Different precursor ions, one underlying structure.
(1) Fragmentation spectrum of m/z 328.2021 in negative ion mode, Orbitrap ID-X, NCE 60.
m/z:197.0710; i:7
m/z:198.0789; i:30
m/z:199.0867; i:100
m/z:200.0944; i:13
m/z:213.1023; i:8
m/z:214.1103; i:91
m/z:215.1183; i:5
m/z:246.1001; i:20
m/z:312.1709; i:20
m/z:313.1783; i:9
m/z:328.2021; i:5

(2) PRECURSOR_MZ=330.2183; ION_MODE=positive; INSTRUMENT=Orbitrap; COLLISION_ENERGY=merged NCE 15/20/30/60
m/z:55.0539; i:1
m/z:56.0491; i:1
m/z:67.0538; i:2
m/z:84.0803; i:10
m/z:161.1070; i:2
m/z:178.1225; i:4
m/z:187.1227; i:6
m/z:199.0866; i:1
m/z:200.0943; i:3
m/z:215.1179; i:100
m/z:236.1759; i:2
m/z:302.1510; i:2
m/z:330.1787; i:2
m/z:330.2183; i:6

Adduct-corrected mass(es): 329.2094 from 328.2021 as [M-H]-; 329.2110 from 330.2183 as [M+H]+.
Question: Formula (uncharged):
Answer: C19H27N3O2
Question: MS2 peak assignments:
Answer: from the [M-H]- precursor, 312.1709 C18H22N3O2-; 214.1103 C13H14N2O-; 200.0944 C12H12N2O-; 199.0867 C12H11N2O-; 198.0789 C12H10N2O-
Question: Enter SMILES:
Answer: c1(C)[nH]c2ccc(N(C)C)cc2c(=O)c1CN1CC(C)OC(C)C1
